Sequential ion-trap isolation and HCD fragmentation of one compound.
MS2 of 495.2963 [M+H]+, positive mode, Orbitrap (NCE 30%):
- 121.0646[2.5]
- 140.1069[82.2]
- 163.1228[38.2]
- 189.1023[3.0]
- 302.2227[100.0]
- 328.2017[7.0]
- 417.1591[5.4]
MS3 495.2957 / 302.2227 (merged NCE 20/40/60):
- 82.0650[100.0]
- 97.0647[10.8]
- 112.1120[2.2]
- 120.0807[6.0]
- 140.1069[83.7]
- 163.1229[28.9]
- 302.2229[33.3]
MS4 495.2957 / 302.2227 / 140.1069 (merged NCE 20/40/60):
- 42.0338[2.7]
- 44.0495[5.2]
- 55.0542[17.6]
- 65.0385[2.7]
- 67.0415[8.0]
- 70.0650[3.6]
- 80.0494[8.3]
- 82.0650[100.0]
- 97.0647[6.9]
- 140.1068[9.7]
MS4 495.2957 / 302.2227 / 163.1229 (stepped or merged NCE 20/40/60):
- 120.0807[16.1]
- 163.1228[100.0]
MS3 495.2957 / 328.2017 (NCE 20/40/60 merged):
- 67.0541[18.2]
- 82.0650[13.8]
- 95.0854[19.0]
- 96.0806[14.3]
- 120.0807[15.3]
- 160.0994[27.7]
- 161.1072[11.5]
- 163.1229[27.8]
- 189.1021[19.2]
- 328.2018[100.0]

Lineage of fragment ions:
C28H39N4O4+, minus C10H11NO3 gives C18H28N3O+, minus C10H14N2 gives C8H14NO+
C28H39N4O4+, minus C10H11NO3 gives C18H28N3O+, minus C8H13NO gives C10H15N2+
C28H39N4O4+, minus C9H13NO2 gives C19H26N3O2+
{"formula": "C28H38N4O4", "smiles": "CCOC(=O)c1c(C)[nH]c(C(=O)N2CCC(C(C)C(=O)N3CCN(c4ccccc4)CC3)CC2)c1C"}
